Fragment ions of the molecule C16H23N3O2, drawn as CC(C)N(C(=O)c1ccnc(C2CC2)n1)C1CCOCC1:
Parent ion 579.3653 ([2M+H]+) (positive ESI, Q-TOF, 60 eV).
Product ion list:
119.0608 ... 600 C7H7N2+, 121.0769 ... 1000 C7H9N2+, 146.0711 ... 472 C8H8N3+, 164.0815 ... 842 C8H10N3O+, 206.1304 ... 714 C11H16N3O+
218.1293 ... 826 C12H16N3O+, 248.1408 ... 320 C13H18N3O2+, 290.1845 ... 629
CCS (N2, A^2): 240.8
